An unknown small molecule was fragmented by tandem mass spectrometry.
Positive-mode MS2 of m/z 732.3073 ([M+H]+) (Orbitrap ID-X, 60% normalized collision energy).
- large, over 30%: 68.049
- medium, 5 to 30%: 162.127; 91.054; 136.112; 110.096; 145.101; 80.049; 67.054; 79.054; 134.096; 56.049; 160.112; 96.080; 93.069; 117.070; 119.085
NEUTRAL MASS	731.3000
FRAGMENTS	160.112 C11H14N+, 91.054 C7H7+, 80.049 C5H6N+, 68.049 C4H6N+, 67.054 C5H7+, 56.049 C3H6N+
FORMULA	C35H46FN5O9S
GROUPS	amide; lactam; sulfonamide; carbamate; benzene ring; pyrrolidine; aryl fluoride
SMILES	CC(C)(C)OC(=O)NC1CCCCCC=CC2CC2(C(=O)NS(=O)(=O)C2CC2)NC(=O)C2CC(OC(=O)N3Cc4cccc(F)c4C3)CN2C1=O
NAME	Danoprevir
